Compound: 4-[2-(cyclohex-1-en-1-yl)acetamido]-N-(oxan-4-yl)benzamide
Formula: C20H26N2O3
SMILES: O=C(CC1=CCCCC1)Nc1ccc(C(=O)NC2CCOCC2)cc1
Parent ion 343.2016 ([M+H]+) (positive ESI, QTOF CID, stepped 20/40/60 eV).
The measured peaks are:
MAJOR: 120.0454, 242.1181. MODERATE: 92.0502, 95.0862, 146.0246, 343.2020. MINOR: 65.0391, 121.0292.
